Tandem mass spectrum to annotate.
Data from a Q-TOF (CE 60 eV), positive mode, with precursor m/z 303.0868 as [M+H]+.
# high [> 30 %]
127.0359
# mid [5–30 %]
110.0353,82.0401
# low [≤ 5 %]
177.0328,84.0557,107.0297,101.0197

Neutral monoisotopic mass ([M+H]+): 303.0868 - 1.0073 = 302.0795 Da
My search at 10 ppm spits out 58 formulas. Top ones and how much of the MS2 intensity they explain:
C12H10F4N4O +1.5 ppm, 100%
C10H7FN10O +2.3 ppm, 100%
C15H9F3N4 +5.3 ppm, 100%
C12H10F4N4O or C15H9F3N4? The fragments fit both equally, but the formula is C12H10F4N4O (+1.5 ppm, RDBE 8).
Subformula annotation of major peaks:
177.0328 C8H5F4+, loss of C4H6N4O
110.0353 C4H4N3O+, loss of C8H7F4N
82.0401 C3H4N3+, loss of C9H7F4NO
Interpreted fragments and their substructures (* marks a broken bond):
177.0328 *C(c1ccc(F)cc1)C(F)(F)F
110.0353 *C(=O)Nc1cc[nH]n1
82.0401 *Nc1cc[nH]n1
The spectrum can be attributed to 3-(1H-pyrazol-3-yl)-1-[(1S)-2,2,2-trifluoro-1-(4-fluorophenyl)ethyl]urea, C12H10F4N4O, O=C(Nc1cc[nH]n1)NC(c1ccc(F)cc1)C(F)(F)F.
